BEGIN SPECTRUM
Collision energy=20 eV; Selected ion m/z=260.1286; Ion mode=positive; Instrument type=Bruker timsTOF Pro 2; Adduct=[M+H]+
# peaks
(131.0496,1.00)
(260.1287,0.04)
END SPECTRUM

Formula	C15H17NO3
Fragments	131.0496 C9H7O+
Smiles	c1ccc2cc(CN3CCCC(C(=O)O)C3)oc2c1
